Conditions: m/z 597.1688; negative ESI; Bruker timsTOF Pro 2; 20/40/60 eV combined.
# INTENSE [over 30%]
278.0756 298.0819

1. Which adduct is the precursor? [2M-H]-
2. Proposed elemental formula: C13H12F3N3O2
3. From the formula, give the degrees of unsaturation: 8
4. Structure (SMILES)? Cc1cc(C(=O)Nc2ccc(O)c(C(F)(F)F)c2)n(C)n1
5. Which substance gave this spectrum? N-[4-hydroxy-3-(trifluoromethyl)phenyl]-1,3-dimethyl-1H-pyrazole-5-carboxamide
